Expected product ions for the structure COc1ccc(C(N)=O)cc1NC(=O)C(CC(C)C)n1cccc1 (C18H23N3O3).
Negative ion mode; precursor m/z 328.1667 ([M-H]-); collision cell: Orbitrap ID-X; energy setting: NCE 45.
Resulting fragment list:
> 30 %: [177.0301 [C8H5N2O3-]]
5–30 %: [296.1403 [C17H18N3O2-]	150.0430 [C7H6N2O2-]	66.0345 [C4H4N-]	41.9981 [CNO-]]
≤ 5 %: [328.1664 [C18H22N3O3-]]
